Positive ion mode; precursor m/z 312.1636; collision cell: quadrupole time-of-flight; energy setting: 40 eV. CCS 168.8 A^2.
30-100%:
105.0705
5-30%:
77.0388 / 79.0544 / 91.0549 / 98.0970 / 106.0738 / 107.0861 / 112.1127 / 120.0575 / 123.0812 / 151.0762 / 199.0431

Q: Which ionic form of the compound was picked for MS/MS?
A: [M+H]+
Q: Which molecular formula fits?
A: C16H25NO3S
Q: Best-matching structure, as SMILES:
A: COc1cc(C)c(C)cc1S(=O)(=O)N1C(C)CCCC1C
